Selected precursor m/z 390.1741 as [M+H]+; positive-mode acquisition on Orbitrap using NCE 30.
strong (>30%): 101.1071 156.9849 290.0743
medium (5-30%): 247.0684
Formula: C21H25ClFN3O
Molecular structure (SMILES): Cc1ccc(C(CNC(=O)c2c(F)cccc2Cl)N2CCN(C)CC2)cc1
